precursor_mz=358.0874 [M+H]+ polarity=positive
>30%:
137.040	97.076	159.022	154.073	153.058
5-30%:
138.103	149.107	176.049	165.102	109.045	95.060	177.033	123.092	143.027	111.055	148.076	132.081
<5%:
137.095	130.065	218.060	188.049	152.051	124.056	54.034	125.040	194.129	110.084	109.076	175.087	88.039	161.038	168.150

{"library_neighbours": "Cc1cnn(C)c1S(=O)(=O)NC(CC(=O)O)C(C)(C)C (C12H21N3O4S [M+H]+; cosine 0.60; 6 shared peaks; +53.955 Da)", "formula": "C14H16FN3O5S", "smiles": "Cc1cnn(C)c1S(=O)(=O)NCC(Oc1ccc(F)cc1)C(=O)O", "instrument": "Orbitrap ID-X", "collision_energy": "NCE 30"}
